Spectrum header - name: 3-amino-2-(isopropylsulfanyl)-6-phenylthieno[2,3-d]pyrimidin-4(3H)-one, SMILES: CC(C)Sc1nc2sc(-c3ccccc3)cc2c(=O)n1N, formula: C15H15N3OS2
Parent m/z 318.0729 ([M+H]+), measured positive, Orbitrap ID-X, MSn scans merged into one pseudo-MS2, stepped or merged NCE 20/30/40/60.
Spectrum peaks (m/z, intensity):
M/Z        abundance
69.974     0.083
128.049    0.050
145.010    0.113
146.018    0.123
156.044    0.061
158.018    0.063
172.021    0.251
173.006    0.053
200.016    0.362
201.024    0.086
231.005    0.131
243.988    0.196
258.999    0.220
276.026    1.000
318.073    0.166
